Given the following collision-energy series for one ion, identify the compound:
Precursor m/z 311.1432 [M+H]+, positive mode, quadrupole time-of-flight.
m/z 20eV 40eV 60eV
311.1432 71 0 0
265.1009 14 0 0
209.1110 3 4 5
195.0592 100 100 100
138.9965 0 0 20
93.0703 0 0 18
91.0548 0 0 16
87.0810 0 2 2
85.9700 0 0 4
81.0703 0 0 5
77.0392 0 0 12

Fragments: 265.1009 C13H17N2O2S+, 195.0592 C9H11N2OS+, 138.9965 C5H3N2OS+
Formula: C15H22N2O3S
Smiles: C1CCCCc2sc(NC(=O)C(C)(C)C(=O)OCC)nc21
